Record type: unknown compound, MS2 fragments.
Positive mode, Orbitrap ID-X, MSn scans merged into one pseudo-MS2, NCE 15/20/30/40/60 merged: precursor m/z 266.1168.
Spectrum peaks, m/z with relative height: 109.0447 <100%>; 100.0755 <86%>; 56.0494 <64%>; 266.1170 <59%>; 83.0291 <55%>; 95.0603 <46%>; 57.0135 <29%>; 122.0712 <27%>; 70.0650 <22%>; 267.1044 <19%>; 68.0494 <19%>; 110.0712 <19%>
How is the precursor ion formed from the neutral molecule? [M]+
Molecular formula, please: C15H14N4O
Assigned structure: Cn1ccc2cc(NC(=O)Nc3cccnc3)ccc21
